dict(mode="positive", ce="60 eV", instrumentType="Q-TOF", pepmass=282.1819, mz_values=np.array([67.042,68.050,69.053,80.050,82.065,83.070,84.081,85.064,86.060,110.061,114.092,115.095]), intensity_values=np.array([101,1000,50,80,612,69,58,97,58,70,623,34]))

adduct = [M+H]+
formula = C14H23N3O3
smiles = c1(CN2CCCC2(COC)C(=O)NC)c(C)noc1C
